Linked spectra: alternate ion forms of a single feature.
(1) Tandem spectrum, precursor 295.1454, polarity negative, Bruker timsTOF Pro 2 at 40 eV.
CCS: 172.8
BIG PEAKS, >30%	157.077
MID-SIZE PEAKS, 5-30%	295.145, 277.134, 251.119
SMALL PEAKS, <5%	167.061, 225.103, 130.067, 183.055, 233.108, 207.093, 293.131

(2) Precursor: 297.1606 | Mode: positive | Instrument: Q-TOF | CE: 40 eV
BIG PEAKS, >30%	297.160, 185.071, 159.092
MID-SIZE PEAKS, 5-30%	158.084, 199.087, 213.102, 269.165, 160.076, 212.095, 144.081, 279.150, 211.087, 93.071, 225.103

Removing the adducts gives 296.1527 from 295.1454 as [M-H]-; 296.1533 from 297.1606 as [M+H]+.
1. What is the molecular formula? C18H20N2O2
2. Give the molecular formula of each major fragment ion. from the [M+H]+ precursor, 213.102 C13H13N2O+; 199.087 C12H11N2O+; 185.071 C11H9N2O+; 159.092 C10H11N2+; 158.084 C10H10N2+
3. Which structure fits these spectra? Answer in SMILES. O1C2CCC1C(C)(C(=O)Nc1cc3ccccc3nc1C)C2
